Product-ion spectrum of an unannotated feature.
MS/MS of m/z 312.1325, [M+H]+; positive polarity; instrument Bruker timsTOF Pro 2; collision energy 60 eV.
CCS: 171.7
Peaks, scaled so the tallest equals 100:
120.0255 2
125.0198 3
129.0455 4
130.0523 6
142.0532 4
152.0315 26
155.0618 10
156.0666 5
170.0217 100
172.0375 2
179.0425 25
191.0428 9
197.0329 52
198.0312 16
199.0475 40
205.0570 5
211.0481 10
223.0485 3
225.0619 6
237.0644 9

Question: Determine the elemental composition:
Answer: C15H16F3N3O
Question: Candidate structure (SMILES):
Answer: CC(=O)NC1CCN(c2ccc(C#N)c(C(F)(F)F)c2)CC1
